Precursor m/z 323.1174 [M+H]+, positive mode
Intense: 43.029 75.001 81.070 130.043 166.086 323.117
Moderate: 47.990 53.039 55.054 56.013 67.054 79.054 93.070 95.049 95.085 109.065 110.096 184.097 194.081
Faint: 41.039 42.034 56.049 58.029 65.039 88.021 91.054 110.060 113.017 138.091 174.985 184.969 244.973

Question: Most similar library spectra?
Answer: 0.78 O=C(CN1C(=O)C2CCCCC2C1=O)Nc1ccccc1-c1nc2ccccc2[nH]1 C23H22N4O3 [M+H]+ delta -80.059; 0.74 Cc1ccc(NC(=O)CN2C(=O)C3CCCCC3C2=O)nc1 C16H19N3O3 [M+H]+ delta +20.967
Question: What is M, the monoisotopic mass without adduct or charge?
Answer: 322.1100
Question: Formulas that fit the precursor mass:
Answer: C14H18N4O3S (+0.5 ppm), C14H16ClFN6 (-2.4 ppm), C11H19FN4O4S (-3.0 ppm); 29 CHNOPSFCl formulas within 5 ppm
Question: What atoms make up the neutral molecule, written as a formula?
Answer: C14H18N4O3S
Question: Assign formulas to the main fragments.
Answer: 166.086 C9H12NO2+, 130.043 C4H8N3S+, 95.049 C6H7O+, 81.070 C6H9+, 43.029 CH3N2+
Question: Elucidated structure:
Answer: N1(CC(=O)Nc2nnc(CC)s2)C(=O)C2CCCCC2C1=O
Question: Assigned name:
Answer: 2-(1,3-dioxo-octahydro-1H-isoindol-2-yl)-N-(5-ethyl-1,3,4-thiadiazol-2-yl)acetamide
Question: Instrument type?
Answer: Orbitrap ID-X, MSn scans merged into one pseudo-MS2
Question: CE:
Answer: NCE 20/30/40/60 merged
